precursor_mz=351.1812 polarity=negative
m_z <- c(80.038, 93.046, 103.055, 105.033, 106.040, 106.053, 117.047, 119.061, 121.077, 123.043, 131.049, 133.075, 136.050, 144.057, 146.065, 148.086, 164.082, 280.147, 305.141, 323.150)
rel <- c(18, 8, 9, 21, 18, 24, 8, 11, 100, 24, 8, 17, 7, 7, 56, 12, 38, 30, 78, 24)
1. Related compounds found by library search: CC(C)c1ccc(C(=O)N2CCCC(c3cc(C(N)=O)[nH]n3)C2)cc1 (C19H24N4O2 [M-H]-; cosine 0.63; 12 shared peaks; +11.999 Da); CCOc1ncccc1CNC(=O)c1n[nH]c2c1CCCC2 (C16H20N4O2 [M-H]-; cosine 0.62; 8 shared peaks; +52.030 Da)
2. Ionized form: [M-H]-
3. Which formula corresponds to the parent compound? C20H24N4O2
4. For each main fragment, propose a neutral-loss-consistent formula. 305.141 C18H17N4O-; 280.147 C17H18N3O-; 164.082 C8H10N3O-; 121.077 C7H9N2-; 106.053 C6H6N2-
5. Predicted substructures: amide, benzene ring, piperidine, pyrazole
6. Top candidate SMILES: NC(=O)c1c[nH]nc1C1CCCN(C(=O)c2ccc(C3CCC3)cc2)C1
7. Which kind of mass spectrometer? Bruker timsTOF Pro 2
8. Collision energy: 60 eV
9. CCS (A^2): 191.9
